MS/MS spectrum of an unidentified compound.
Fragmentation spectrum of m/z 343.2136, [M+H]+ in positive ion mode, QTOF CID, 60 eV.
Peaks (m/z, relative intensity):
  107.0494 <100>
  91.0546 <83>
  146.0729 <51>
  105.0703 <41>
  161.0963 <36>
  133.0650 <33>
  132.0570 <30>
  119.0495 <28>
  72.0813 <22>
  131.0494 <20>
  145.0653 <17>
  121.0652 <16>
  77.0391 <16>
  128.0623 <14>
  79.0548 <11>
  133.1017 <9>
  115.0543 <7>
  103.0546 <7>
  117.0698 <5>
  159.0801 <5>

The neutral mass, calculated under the [M+H]+ assumption, is 343.2136 - 1.0073 = 342.2063 Da.
Against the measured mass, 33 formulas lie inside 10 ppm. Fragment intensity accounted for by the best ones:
C16H27FN4O3 -1.2 ppm, 91%
C19H26N4O2 +2.2 ppm, 100%
C17H31N2O3P -2.6 ppm, 91%
C12H23FN10O +6.7 ppm, 100%
Tied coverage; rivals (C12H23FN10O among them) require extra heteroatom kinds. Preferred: C19H26N4O2, +2.2 ppm, RDBE 9.
Assigned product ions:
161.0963 C11H13O+, loss of C8H14N4O
146.0729 C8H8N3+, loss of C11H19NO2
133.0650 C9H9O+, loss of C10H18N4O
132.0570 C7H6N3+, loss of C12H21NO2
119.0495 C8H7O+, loss of C11H20N4O
107.0494 C7H7O+, loss of C12H20N4O
105.0703 C8H9+, loss of C11H18N4O2
91.0546 C7H7+, loss of C12H20N4O2; benzyl/tropylium
72.0813 C4H10N+, loss of C15H17N3O2
Substructure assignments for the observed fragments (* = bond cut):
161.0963 *C1CC(C)(C)Oc2ccccc21
133.0650 *c1ccccc1OC(*)(C)C
72.0813 *CCN(C)C
Compound: CN(C)CCn1ccc(C(=O)NC2CC(C)(C)Oc3ccccc32)n1; Formula: C19H26N4O2
This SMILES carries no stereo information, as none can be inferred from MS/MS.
